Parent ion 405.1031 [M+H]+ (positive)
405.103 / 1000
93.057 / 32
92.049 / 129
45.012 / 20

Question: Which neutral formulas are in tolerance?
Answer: C18H17FN4O4S (+0.9 ppm), C21H14ClFN6 (+1.4 ppm), C12H21N8O2PS2 (-2.0 ppm), C11H20ClF2N6O4P (+4.5 ppm), C10H22Cl2F4N6S (+4.6 ppm); 110 CHNOPSFCl formulas within 5 ppm
Question: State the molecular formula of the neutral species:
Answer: C21H14ClFN6
Question: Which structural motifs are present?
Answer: aniline nitrogen; nitrile; benzene ring; pyridine; aryl fluoride; aryl chloride
Question: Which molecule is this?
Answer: Tpl2 Kinase Inhibitor
Question: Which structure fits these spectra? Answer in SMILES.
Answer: N#Cc1cnc2cnc(NCc3cccnc3)cc2c1Nc1ccc(F)c(Cl)c1
Question: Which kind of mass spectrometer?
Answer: Orbitrap ID-X
Question: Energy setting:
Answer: NCE 20%
